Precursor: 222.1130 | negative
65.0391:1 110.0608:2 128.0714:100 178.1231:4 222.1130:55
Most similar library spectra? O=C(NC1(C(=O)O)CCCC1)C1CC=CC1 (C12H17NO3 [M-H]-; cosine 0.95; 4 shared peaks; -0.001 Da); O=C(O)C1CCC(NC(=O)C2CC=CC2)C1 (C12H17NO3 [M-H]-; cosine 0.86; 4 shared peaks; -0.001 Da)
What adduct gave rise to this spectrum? [M-H]-
What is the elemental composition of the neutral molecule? C12H17NO3
Structure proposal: O=C(O)C1CCCCN1C(=O)C1CC=CC1
Which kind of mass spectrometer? Orbitrap ID-X, MSn scans merged into one pseudo-MS2
Collision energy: stepped or merged NCE 20/30/40/60
